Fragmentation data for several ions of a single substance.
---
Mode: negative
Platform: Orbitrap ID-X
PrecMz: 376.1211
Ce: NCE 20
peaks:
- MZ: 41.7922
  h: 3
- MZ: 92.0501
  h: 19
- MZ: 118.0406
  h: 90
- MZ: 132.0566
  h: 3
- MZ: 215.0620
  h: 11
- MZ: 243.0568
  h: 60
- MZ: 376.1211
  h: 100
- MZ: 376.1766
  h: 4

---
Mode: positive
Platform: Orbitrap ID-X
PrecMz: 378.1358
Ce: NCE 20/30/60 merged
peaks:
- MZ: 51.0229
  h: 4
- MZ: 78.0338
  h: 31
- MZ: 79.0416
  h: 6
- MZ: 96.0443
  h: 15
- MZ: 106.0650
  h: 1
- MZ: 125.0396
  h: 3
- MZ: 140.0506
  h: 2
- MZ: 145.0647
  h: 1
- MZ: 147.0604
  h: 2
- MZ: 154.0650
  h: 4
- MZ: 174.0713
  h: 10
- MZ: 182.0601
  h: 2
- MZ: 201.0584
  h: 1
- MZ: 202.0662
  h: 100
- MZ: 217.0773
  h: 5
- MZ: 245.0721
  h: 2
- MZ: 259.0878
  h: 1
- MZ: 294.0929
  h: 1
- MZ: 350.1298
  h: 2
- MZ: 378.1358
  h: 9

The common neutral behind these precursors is 377.1284 from 376.1211 as [M-H]-, 377.1285 from 378.1358 as [M+H]+.
1. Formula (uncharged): C20H16FN5O2
2. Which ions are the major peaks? from the [M-H]- precursor, 132.0566 C7H6N3-, 118.0406 C6H4N3-
3. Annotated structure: O=C(Cn1nnc2ccccc21)NCc1ccc(Oc2cccnc2)c(F)c1
